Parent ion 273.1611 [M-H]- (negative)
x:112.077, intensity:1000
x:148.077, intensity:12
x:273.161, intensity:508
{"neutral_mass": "274.1681", "candidate_formulas": "C16H22N2O2 (+0.9 ppm), C13H23FN2O3 (-3.3 ppm), C11H23ClN6 (+4.0 ppm), C15H27ClO2 (-5.8 ppm), C9H19FN8O (+6.5 ppm); 9 CHNOPSFCl formulas within 10 ppm", "formula": "C16H22N2O2", "fragments": "112.077 C6H10NO-", "smiles": "N(CC)C(=O)c1ccc(CNC(=O)C2CC2(C)C)cc1", "name": "4-{[(2,2-dimethylcyclopropyl)formamido]methyl}-N-ethylbenzamide", "instrument": "Bruker timsTOF Pro 2", "collision_energy": "stepped 20/40/60 eV", "ccs": "180.4"}
